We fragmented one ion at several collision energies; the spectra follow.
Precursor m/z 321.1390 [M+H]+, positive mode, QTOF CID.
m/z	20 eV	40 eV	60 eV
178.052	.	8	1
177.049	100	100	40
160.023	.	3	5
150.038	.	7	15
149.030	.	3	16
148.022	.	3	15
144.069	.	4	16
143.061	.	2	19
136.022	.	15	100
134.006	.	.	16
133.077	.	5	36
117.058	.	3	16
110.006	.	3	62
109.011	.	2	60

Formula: C15H20N4O2S
Smiles: CN(CCN1CCOC1=O)Cc1cn(C)nc1-c1cccs1
Name: 3-{2-[methyl({[1-methyl-3-(thiophen-2-yl)-1H-pyrazol-4-yl]methyl})amino]ethyl}-1,3-oxazolidin-2-one
